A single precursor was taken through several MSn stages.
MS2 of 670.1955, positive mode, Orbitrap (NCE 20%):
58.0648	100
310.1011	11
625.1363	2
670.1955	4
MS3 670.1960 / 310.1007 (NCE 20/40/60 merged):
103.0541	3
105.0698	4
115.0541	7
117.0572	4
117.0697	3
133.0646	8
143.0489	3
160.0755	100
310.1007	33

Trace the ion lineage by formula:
C35H33FN5O4S2+, minus C18H17FN2O3S gives C17H16N3OS+
How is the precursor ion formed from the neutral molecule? [M+H]+
Molecular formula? C35H32FN5O4S2
2D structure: CN(C)CC#Cc1ccc(OCCCc2sc(N3CCc4cccc(C(=O)Nc5nc6ccccc6s5)c4C3)nc2C(=O)O)c(F)c1
